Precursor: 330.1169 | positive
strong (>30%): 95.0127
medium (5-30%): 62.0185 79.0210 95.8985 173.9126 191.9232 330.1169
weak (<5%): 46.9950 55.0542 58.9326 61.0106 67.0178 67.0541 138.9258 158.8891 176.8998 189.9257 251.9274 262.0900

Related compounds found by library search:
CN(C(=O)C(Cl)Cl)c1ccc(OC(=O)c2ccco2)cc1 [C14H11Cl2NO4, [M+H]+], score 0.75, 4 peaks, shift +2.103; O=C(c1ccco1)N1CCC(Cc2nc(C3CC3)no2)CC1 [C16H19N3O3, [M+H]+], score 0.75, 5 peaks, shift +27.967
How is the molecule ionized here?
[M+H-H2O]+
What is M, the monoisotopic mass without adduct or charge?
347.1191
Which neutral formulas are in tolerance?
C13H16F3N5O3 (-1.0 ppm), C10H23ClFN5O3S (+2.2 ppm), C18H21NO4S (+3.1 ppm), C10H17F4N5O4 (-4.3 ppm); 36 CHNOPSFCl formulas within 5 ppm
Which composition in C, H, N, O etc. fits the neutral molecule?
C18H21NO4S
Identify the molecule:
CaCCinh-A01
Assigned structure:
CC(C)(C)C1CCc2c(sc(NC(=O)c3ccco3)c2C(=O)O)C1
Instrument:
Orbitrap ID-X, MSn scans merged into one pseudo-MS2
CE:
NCE 20/40/45/60 merged
